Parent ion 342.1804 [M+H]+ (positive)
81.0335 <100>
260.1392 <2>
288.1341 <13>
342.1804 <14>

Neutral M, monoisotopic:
341.1739
Q: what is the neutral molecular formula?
C19H23N3O3
Annotate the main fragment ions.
288.1341 C15H18N3O3+; 81.0335 C5H5O+
Proposed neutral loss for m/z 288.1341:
C4H6
Give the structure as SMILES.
O=C(c1ccnc(OC2CCC2)c1)N1CCN(Cc2ccco2)CC1
Instrument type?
Bruker timsTOF Pro 2
Energy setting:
stepped 20/40/60 eV
Collision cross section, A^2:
194.6
